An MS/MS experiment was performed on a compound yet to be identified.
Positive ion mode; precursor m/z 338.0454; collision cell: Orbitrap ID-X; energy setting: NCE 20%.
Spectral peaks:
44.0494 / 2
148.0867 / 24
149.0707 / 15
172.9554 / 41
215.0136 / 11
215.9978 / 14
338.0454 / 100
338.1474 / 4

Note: [M+H]+ assumed; M = 338.0454 - 1.0073 = 337.0381 Da.
Within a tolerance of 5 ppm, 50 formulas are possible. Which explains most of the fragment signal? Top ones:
C10H12FN3O7S +0.4 ppm, 100%
C14H13ClN3O3P -0.5 ppm, 100%
C15H13Cl2N3O2 -1.1 ppm, 100%
C11H11ClF3N5S +1.6 ppm, 100%
C9H10F2N5O5P -1.9 ppm, 100%
Candidate C15H13Cl2N3O2 preferred (-1.1 ppm, RDBE 10); candidates such as C10H12FN3O7S achieve the same coverage only with more heteroatom kinds.
Fragment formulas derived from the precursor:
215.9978 C9H8Cl2NO+, loss of C6H6N2O
215.0136 C9H9Cl2N2+, loss of C6H5NO2
172.9554 C7H3Cl2O+, loss of C8H11N3O
149.0707 C8H9N2O+, loss of C7H5Cl2NO
148.0867 C8H10N3+, loss of C7H4Cl2O2
Each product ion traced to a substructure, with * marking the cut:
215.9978 *CCNC(=O)c1ccc(Cl)c(Cl)c1
172.9554 *C(=O)c1ccc(Cl)c(Cl)c1
149.0707 *CCNC(=O)c1ccncc1
Formula C15H13Cl2N3O2 - structure O=C(NCCNC(=O)c1ccc(Cl)c(Cl)c1)c1ccncc1.
